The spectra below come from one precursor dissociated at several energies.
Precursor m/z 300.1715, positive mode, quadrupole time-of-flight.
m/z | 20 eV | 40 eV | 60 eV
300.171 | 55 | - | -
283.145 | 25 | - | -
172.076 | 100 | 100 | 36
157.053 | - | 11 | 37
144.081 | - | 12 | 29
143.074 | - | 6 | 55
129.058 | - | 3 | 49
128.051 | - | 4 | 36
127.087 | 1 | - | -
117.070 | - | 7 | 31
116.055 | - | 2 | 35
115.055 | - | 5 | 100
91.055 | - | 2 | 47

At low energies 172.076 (C11H10NO+) dominates the spectrum; 115.055 (C9H7+) does so at high energies.
ADDUCT: [M+H]+
FRAGMENTS: 283.145 C17H19N2O2+; 172.076 C11H10NO+; 157.053 C10H7NO+; 144.081 C10H10N+; 143.074 C10H9N+; 129.058 C9H7N+; 128.051 C9H6N+; 117.070 C9H9+
FORMULA: C17H21N3O2
SMILES: CC(C)(C#N)c1ccc(C(=O)N2CC(C)C(C(N)=O)C2)cc1
